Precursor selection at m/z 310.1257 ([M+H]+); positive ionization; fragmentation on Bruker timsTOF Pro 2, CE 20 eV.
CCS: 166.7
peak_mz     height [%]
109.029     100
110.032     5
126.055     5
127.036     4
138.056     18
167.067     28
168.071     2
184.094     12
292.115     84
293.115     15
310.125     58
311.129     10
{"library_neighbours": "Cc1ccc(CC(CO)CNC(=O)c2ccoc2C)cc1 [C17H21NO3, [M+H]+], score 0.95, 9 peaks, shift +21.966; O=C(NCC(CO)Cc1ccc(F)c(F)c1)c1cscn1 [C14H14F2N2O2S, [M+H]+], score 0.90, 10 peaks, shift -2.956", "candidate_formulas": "C19H19NOS (-1.0 ppm), C16H17F2NO3 (+2.5 ppm), C16H20FNO2S (-4.7 ppm), C10H20ClN5O4 (-6.3 ppm), C12H24NO4PS (+6.7 ppm); 33 CHNOPSFCl formulas within 10 ppm", "formula": "C16H17F2NO3", "fragments": "292.115 C16H16F2NO2+, 167.067 C10H9F2+, 109.029 C6H5O2+", "rdbe": "8", "smiles": "Cc1ccoc1C(=O)NCC(CO)Cc1ccc(F)c(F)c1", "name": "N-{2-[(3,4-difluorophenyl)methyl]-3-hydroxypropyl}-3-methylfuran-2-carboxamide"}
